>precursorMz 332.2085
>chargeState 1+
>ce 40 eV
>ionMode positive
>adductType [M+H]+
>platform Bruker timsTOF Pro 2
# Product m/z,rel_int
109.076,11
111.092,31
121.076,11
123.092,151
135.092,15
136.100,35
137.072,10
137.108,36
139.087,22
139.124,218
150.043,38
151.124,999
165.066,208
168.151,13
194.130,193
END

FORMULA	C17H25N5O2
SMILES	CCc1nn(C)c(CC)c1CNC(=O)Nc1ccc(OC)nc1C
NAME	3-[(3,5-diethyl-1-methyl-1H-pyrazol-4-yl)methyl]-1-(6-methoxy-2-methylpyridin-3-yl)urea
